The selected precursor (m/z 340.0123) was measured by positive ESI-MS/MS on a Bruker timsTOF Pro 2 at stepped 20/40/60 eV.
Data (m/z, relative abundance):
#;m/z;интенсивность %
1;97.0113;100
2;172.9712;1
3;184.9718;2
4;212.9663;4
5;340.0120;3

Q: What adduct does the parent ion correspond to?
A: [M+H]+
Q: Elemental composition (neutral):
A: C13H14BrN3OS
Q: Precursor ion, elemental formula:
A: C13H15BrN3OS+
Q: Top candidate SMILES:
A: CN(CC(=O)Nc1ccc(Br)cn1)Cc1cccs1
